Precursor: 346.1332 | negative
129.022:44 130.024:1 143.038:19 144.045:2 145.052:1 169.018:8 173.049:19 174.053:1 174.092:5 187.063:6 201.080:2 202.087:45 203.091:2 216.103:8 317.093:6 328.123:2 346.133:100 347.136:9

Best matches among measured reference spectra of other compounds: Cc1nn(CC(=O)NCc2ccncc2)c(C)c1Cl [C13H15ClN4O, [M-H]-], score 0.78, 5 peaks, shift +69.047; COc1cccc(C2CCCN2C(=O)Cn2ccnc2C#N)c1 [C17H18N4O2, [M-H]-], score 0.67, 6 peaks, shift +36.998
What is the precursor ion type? [M-H]-
Formulas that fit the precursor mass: C11H22ClN9S (-0.8 ppm), C9H24ClFN7O2P (+0.9 ppm), C18H22ClN3O2 (+1.2 ppm); 63 CHNOPSFCl formulas within 10 ppm
Proposed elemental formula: C18H22ClN3O2
Elemental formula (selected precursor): C18H21ClN3O2-
Formula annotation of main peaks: 317.093 C16H16ClN3O2-, 216.103 C13H14NO2-, 202.087 C12H12NO2-, 174.092 C11H12NO-, 173.049 C7H10ClN2O-, 169.018 C7H6ClN2O-, 143.038 C6H8ClN2-, 129.022 C5H6ClN2-
What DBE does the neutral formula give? 9
SMILES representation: CCOc1ccc(C2CC2NC(=O)Cn2nc(C)c(Cl)c2C)cc1
Instrument: Bruker timsTOF Pro 2
Which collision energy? 20 eV
CCS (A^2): 196.3
